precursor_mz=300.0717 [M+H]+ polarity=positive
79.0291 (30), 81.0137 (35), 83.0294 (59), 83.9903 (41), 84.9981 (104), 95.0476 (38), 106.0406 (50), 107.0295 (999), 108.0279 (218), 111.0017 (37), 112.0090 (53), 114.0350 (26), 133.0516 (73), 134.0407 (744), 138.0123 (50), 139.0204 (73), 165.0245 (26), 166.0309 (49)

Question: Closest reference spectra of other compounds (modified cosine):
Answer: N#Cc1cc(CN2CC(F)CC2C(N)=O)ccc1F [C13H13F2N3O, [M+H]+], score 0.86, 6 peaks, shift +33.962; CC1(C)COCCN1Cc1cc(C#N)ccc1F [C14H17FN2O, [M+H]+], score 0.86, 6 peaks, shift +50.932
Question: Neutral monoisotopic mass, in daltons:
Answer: 299.0641
Question: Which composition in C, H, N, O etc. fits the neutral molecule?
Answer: C14H10FN5S
Question: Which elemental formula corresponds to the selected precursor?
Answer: C14H11FN5S+
Question: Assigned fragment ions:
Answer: 166.0309 C6H6N4S+, 134.0407 C8H5FN+, 133.0516 C6H5N4+, 107.0295 C7H4F+
Question: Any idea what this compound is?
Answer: 4-fluoro-3-[({1-methyl-1H-pyrazolo[3,4-d]pyrimidin-4-yl}sulfanyl)methyl]benzonitrile
Question: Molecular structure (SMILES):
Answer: Cn1ncc2c(SCc3cc(C#N)ccc3F)ncnc21
Question: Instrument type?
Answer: Bruker timsTOF Pro 2
Question: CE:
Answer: 60 eV
Question: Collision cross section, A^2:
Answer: 166.8
